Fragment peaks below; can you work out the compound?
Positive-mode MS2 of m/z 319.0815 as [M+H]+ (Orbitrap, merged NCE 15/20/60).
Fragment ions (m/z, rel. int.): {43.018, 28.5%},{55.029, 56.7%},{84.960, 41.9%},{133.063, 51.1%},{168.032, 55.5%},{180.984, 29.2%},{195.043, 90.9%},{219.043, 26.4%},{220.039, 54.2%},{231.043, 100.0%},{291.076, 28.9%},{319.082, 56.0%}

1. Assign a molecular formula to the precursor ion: C12H12ClN8O+
2. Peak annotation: 231.043 C11H8ClN4+, 220.039 C9H7ClN5+, 219.043 C10H8ClN4+, 195.043 C8H8ClN4+, 43.018 C2H3O+
3. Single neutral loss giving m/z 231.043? CH4N4O
4. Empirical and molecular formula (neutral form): C12H11ClN8O
5. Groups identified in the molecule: amide, benzene ring, aryl chloride
6. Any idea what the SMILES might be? O=C(CCn1cnnn1)Nc1cc(Cl)ccc1-n1cncn1
